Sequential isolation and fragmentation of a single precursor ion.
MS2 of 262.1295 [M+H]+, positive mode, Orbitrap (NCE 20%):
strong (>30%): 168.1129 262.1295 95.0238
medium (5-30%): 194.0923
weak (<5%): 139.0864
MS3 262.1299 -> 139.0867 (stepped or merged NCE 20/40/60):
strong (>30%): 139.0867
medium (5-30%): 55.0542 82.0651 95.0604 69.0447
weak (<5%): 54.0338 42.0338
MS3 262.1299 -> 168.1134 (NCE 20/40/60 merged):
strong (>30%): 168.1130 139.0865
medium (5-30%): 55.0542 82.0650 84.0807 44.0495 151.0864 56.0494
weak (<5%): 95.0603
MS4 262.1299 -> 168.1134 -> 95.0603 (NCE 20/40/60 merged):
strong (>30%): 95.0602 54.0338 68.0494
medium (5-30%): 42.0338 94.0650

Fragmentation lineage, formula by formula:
C12H16N5O2+ -(C5H5N3O)-> C7H11N2O+
C12H16N5O2+ -(C4H2N2O)-> C8H14N3O+ -(C3H7NO)-> C5H7N2+
- Neutral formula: C12H15N5O2
- Inferred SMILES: Cc1noc(C2CCCN(C(=O)c3cn[nH]c3)C2)n1
